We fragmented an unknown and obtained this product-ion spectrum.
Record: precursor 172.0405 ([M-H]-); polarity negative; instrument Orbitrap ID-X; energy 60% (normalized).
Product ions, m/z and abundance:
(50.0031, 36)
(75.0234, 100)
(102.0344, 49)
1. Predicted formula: C10H7NO2
2. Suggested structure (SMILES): N#CC1Cc2cccc(C(=O)O)c21
